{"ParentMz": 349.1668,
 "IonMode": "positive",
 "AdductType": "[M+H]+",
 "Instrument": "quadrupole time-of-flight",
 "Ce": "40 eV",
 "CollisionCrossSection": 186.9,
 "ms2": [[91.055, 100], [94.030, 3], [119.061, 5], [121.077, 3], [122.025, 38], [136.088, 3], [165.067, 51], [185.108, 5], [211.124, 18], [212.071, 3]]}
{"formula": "C20H20N4O2", "smiles": "O=C(NCCN(Cc1ccccc1)c1ccccn1)c1ccc(O)nc1"}
